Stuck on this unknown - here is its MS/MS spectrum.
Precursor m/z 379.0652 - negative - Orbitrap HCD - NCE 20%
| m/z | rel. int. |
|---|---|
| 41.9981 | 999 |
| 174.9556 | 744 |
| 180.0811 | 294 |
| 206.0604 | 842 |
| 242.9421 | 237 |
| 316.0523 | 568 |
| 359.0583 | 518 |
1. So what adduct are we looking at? [M-H]-
2. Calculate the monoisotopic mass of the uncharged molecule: 380.0728
3. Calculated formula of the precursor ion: C21H13ClFN2O2-
4. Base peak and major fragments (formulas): 359.0583 C21H12ClN2O2-; 206.0604 C14H8NO-; 41.9981 CNO-
5. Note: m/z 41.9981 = CNO-
6. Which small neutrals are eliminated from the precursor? FH (hydrogen fluoride) to 359.0583
7. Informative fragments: 41.9981 = cyanate
8. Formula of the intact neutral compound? C21H14ClFN2O2
9. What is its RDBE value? 15
10. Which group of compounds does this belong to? Benzenoids / Fluorenes
11. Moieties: amide, urea, benzene ring, aryl fluoride, aryl chloride
12. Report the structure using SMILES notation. O=C(NC(=O)c1c(F)cccc1Cl)NC1c2ccccc2-c2ccccc21
